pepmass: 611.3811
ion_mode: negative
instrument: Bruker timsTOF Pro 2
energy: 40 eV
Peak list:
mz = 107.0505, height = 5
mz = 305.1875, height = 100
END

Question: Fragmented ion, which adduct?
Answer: [2M-H]-
Question: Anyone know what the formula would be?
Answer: C17H26N2O3
Question: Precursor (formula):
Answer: C34H51N4O6-
Question: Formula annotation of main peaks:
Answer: 305.1875 C17H25N2O3-; 107.0505 C7H7O-
Question: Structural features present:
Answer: amide; phenol; alcohol; tertiary amine; benzene ring; piperidine
Question: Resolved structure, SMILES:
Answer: CC1CCN(CC(O)CNC(=O)Cc2cccc(O)c2)CC1
